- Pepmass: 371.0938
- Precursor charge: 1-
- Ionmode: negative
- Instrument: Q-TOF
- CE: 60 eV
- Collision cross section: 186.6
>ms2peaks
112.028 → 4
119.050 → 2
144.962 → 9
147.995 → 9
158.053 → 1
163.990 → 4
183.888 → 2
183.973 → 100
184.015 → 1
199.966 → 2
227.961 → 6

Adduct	[M-H]-
Neutral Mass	372.1007
Precursor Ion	C17H21Cl2N2O3-
Fragments	227.961 C9H4Cl2NO2-; 183.973 C8H4Cl2N-; 163.990 C8H3ClNO-; 147.995 C8H3ClN-; 144.962 C6H3Cl2-
Formula	C17H22Cl2N2O3
Rdbe	7
Smiles	COC1CCC(N(C)C(=O)CNC(=O)c2ccc(Cl)c(Cl)c2)CC1
